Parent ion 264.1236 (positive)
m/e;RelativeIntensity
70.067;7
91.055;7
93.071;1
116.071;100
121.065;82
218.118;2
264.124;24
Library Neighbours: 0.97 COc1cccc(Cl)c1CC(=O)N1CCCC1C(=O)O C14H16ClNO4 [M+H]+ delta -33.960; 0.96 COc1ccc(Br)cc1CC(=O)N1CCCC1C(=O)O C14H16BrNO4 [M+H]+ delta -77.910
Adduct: [M+H]+
Candidate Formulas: C14H17NO4 (+2.1 ppm), C11H18FNO5 (-2.2 ppm), C7H14F5N5 (-2.3 ppm), C15H18FNS (+7.3 ppm); 15 CHNOPSFCl formulas within 10 ppm
Formula: C14H17NO4
Fragments: 121.065 C8H9O+; 116.071 C5H10NO2+; 91.055 C7H7+; 70.067 C4H8N+
Groups: carboxylic acid; amide; methoxy; benzene ring; pyrrolidine
Smiles: COc1ccccc1CC(=O)N1CCCC1C(=O)O
Instrument: Bruker timsTOF Pro 2
Collision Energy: 20 eV
Ccs: 156.9
